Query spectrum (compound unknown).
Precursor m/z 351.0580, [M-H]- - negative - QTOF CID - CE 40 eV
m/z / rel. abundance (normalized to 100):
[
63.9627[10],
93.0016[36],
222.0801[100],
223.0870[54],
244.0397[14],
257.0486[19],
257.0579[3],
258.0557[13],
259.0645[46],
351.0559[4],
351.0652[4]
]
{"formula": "C16H17ClN2O3S", "smiles": "CCS(=O)(=O)Nc1ccc(NC(=O)c2ccc(Cl)cc2)cc1C"}
